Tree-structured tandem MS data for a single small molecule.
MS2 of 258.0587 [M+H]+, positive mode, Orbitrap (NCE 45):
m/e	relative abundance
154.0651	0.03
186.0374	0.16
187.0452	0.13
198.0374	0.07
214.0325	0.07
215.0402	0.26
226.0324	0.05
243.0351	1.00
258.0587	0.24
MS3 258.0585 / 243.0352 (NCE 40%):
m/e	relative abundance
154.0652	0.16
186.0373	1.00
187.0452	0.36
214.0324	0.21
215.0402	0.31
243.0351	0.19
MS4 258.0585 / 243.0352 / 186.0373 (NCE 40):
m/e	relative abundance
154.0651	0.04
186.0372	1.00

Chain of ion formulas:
C14H12NO2S+, minus CH3 gives C13H9NO2S+
1. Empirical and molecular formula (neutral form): C14H11NO2S
2. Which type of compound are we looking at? Phenols / Methoxyphenols
3. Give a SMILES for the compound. COc1cc(-c2nc3ccccc3s2)ccc1O
